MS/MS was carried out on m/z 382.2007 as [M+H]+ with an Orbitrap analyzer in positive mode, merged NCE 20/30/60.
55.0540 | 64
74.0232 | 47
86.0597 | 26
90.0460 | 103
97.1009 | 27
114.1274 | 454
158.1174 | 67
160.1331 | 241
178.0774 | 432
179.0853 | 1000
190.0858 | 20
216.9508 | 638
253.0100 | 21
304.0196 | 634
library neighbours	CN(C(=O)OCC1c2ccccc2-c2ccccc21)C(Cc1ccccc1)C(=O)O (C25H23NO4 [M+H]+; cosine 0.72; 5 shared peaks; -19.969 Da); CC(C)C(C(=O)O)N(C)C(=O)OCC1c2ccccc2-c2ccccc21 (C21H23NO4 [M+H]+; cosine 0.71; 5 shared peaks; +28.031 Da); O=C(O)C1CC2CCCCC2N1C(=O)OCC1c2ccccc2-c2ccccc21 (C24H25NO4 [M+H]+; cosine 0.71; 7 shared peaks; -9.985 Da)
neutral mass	381.1940
candidate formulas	C11H27F4N7OS (+0.1 ppm), C17H28N5O3P (+1.2 ppm), C23H27NO4 (-1.5 ppm), C13H29Cl2N9 (+3.0 ppm); 31 CHNOPSFCl formulas within 5 ppm
formula	C23H27NO4
rdbe	11
smiles	CCCCCCC(NC(=O)OCC1c2ccccc2-c2ccccc21)C(=O)O
